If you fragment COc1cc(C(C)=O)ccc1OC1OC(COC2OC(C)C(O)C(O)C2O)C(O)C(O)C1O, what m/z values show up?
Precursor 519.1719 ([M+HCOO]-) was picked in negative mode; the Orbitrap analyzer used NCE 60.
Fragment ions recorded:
> 30 %:
150.0319 [C8H6O3-] 165.0553 [C9H9O3-]
≤ 5 %:
44.9978 [CHO2-]
